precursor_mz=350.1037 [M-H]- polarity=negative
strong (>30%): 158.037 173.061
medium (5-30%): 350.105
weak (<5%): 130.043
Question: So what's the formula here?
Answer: C20H17NO5
Question: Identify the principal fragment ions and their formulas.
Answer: 173.061 C11H9O2-; 158.037 C10H6O2-; 130.043 C9H6O-
Question: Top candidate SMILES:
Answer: CCc1ccc2oc(C(=O)NCc3ccc4c(c3)OCO4)cc(=O)c2c1
Question: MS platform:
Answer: Bruker timsTOF Pro 2
Question: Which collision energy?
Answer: 20/40/60 eV combined
Question: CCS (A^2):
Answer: 193.6
